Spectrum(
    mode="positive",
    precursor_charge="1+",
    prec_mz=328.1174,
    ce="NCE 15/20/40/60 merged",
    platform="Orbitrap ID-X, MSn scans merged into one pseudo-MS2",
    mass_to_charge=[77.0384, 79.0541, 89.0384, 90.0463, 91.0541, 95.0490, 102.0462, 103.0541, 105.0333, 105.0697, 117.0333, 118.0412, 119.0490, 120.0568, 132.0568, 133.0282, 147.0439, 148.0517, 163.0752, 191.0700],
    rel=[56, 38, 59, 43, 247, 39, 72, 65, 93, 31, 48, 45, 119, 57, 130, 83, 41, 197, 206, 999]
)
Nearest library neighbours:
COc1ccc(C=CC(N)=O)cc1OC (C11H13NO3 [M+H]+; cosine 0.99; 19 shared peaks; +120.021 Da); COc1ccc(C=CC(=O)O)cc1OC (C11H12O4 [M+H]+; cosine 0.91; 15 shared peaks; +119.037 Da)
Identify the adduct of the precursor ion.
[M+H]+
Neutral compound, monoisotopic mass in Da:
327.1107
What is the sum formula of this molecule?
C18H17NO5
Which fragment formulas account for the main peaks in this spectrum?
191.0700 C11H11O3+, 163.0752 C10H11O2+, 148.0517 C9H8O2+, 132.0568 C9H8O+, 91.0541 C7H7+
Which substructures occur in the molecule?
carboxylic acid, amide, methoxy, benzene ring
Structure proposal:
COc1ccc(C=CC(=O)Nc2ccccc2C(=O)O)cc1OC
Proper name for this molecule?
tranilast
